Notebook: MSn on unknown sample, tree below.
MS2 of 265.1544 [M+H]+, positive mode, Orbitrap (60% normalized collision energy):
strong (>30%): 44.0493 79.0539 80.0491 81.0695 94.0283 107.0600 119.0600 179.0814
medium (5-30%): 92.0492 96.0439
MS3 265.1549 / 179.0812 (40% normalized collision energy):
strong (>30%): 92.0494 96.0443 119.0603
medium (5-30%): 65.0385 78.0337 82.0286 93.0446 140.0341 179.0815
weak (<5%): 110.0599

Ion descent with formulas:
C14H21N2O3+, minus C5H10O gives C9H11N2O2+
Q: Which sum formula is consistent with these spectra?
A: C14H20N2O3
Q: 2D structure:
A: COC(=O)c1cccc(N(C)CC2CCCC2O)n1
Q: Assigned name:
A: methyl 6-{[(2-hydroxycyclopentyl)methyl](methyl)amino}pyridine-2-carboxylate
